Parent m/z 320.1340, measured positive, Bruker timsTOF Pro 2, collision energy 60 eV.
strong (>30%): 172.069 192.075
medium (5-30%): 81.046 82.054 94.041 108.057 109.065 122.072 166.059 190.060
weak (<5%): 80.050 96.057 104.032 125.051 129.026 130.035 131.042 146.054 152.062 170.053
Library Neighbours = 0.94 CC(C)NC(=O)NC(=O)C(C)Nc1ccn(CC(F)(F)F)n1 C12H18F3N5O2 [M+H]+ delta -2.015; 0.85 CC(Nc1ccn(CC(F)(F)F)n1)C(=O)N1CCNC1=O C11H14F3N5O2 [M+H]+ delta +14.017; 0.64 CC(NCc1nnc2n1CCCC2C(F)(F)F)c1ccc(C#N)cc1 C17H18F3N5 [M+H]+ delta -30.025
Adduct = [M+H]+
Formula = C12H16F3N5O2
Fragments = 192.075 C7H9F3N3+; 190.060 C7H7F3N3+; 166.059 C5H7F3N3+; 131.042 C5H5F2N2+; 82.054 C4H6N2+
Smiles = CC(Nc1ccn(CC(F)(F)F)n1)C(=O)NC(=O)NC1CC1
